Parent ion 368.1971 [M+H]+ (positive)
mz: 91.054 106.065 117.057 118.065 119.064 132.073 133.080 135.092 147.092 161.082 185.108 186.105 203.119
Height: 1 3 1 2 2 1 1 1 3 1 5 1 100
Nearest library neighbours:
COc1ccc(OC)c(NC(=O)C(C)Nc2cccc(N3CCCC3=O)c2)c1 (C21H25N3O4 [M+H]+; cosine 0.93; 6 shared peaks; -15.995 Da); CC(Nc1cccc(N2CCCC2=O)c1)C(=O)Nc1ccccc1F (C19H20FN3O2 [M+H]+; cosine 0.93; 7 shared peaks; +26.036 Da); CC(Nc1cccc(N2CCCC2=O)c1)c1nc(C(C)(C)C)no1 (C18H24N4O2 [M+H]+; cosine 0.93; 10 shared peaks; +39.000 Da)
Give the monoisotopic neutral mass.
367.1896
Formulas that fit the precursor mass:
C21H25N3O3 (+0.6 ppm), C9H25F4N9S (+2.3 ppm), C11H26FN9O2S (-4.3 ppm), C14H30FN5OS2 (+6.1 ppm), C17H31ClFNO4 (-7.5 ppm); 47 CHNOPSFCl formulas within 10 ppm
Suggest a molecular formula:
C21H25N3O3
functional_groups:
amide, lactam, aniline nitrogen, benzene ring
SMILES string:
CCOc1ccccc1NC(=O)C(C)Nc1cccc(N2CCCC2=O)c1
MS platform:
Bruker timsTOF Pro 2
CE:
stepped 20/40/60 eV
CCS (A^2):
189.7
